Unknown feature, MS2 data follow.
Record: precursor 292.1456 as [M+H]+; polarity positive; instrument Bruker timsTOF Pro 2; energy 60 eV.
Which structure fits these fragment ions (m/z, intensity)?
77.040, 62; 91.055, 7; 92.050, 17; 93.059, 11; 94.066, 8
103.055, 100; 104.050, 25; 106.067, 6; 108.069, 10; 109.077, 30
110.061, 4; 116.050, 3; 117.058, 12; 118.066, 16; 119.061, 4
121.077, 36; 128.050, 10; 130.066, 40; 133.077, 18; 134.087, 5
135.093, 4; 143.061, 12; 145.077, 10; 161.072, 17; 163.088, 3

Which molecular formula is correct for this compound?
C18H17N3O
Putative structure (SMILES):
CC(Nc1ccc2c(c1)NC(=O)CC2)c1cccc(C#N)c1
So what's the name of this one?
3-{1-[(2-oxo-1,2,3,4-tetrahydroquinolin-7-yl)amino]ethyl}benzonitrile
